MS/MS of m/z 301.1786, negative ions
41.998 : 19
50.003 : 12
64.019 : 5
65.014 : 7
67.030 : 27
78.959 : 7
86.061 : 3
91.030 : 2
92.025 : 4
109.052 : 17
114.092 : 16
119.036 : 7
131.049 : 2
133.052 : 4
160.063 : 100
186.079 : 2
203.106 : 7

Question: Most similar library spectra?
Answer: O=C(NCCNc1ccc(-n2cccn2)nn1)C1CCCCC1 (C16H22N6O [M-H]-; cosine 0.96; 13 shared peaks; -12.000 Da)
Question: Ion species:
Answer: [M-H]-
Question: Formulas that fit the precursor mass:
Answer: C15H22N6O (+1.2 ppm), C20H24F2 (+4.2 ppm), C13H27N4O2P (-4.3 ppm), C14H27ClN4O (-4.8 ppm); 9 CHNOPSFCl formulas within 5 ppm
Question: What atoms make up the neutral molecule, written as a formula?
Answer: C15H22N6O
Question: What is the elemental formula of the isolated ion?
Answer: C15H21N6O-
Question: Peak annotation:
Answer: 203.106 C9H11N6-, 160.063 C7H6N5-, 114.092 C6H12NO-, 67.030 C3H3N2-, 65.014 C3HN2-, 64.019 C4H2N-, 50.003 C3N-, 41.998 CNO-
Question: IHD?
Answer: 8
Question: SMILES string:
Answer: CCC(CC)C(=O)NCCNc1ccc(-n2cccn2)nn1
Question: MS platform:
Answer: Orbitrap ID-X
Question: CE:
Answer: 60% (normalized)
